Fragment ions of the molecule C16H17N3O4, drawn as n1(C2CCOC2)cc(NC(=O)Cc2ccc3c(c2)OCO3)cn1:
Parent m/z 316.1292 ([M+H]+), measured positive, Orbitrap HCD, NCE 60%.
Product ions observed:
m/z 41.038/59 C3H5+;43.054/52 C3H7+;57.044/47;71.049/352 C4H7O+;84.055/317 C3H6N3+;107.049/27 C7H7O+;135.044/999 C8H7O2+;246.087/32 C12H12N3O3+.
